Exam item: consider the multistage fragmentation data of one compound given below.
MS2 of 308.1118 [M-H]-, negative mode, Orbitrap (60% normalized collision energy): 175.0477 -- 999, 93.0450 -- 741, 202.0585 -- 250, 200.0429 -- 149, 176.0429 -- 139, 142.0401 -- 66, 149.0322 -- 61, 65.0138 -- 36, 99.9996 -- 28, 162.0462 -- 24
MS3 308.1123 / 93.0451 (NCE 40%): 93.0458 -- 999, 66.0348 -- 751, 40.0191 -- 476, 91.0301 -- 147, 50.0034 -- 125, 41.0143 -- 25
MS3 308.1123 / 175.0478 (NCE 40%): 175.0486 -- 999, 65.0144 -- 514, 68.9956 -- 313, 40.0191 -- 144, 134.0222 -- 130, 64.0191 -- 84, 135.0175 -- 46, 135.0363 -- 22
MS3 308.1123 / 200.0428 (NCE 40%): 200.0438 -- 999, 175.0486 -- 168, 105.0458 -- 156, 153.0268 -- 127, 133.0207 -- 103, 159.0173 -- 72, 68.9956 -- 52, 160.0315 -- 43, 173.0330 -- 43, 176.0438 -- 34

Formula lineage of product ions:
C14H13F3N5-, minus C9H8F3N3 gives C5H5N2-
C14H13F3N5-, minus C7H7N3 gives C7H6F3N2-
C14H13F3N5-, minus C6H8N2 gives C8H5F3N3-
1. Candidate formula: C14H14F3N5
2. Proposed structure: Cc1nc(NC2CN(c3ccccn3)C2)cc(C(F)(F)F)n1
